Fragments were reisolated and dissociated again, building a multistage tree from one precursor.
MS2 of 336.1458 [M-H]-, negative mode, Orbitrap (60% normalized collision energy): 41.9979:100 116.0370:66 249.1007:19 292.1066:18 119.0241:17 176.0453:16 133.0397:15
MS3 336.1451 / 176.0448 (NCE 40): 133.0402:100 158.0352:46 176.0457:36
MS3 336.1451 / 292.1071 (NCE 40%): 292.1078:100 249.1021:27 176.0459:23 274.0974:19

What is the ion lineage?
C18H18N5O2-, minus CH4N2 gives C17H14N3O2-
Question: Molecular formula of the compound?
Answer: C18H19N5O2
Question: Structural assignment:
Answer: CC(C)(C)c1ccc(Oc2nnnn2-c2ccc(C(N)=O)cc2)cc1
